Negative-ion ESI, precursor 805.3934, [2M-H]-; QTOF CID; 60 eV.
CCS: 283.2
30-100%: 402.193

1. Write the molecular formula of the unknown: C23H25N5O2
